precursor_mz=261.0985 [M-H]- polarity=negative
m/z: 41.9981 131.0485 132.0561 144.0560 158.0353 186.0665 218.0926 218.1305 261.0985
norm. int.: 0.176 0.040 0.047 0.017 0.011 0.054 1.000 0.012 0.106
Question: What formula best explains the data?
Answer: C12H14N4O3
Question: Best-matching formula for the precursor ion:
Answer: C12H13N4O3-
Question: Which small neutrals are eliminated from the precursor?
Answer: CHNO (isocyanic acid) to 218.0926
Question: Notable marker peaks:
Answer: 41.9981 = cyanate
Question: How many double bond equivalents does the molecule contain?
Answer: 8
Question: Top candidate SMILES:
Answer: c1(C(N)=O)n[nH]c2ccc(NC(=O)CCOC)cc12
Question: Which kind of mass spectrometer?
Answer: Orbitrap ID-X
Question: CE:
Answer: NCE 30
